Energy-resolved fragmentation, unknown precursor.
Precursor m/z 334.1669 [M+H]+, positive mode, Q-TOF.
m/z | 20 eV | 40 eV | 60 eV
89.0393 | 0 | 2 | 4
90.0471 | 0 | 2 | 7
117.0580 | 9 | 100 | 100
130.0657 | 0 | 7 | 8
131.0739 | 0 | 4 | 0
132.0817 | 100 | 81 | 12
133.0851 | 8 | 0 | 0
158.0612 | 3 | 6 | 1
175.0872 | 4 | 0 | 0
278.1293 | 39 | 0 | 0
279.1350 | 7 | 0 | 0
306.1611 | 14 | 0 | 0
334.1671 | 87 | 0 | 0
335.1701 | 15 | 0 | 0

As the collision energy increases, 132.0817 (C9H10N+) gives way to 117.0580 (C8H7N+) as the dominant ion.
Q: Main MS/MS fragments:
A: 132.0817 C9H10N+; 117.0580 C8H7N+
Q: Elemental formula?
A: C19H19N5O
Q: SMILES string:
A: Cc1cccc(-n2cc(C(=O)NCC3(c4ccccn4)CC3)nn2)c1
